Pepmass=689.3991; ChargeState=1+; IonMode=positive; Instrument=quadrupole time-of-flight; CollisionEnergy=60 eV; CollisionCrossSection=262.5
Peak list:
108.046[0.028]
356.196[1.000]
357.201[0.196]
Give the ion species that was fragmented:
[2M+Na]+
Exact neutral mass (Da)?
333.2052
Anyone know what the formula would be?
C18H27N3O3
Interpreted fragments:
356.196 C18H27N3NaO3+
Which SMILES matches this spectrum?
COC1CCN(C(=O)c2ccc(C3CCCCN3C(C)=O)n2C)C1
